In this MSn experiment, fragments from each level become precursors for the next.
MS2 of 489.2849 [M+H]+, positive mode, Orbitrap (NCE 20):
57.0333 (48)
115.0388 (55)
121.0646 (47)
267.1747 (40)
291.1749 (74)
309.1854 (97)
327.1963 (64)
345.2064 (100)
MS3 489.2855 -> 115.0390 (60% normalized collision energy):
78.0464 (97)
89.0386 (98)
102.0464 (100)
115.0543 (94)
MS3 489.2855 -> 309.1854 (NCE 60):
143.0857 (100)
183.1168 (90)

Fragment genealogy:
C28H41O7+ -(C23H34O4)-> C5H7O3+
C28H41O7+ -(C7H16O5)-> C21H25O2+
Question: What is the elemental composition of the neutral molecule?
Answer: C28H40O7
Question: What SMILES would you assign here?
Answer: C1CC2(C)C(=CC1=O)CCC1C2C(O)CC2(C)C1CCC2(OC(=O)CCC)C(=O)COC(=O)CC
Question: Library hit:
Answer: Hydrocortisone buteprate
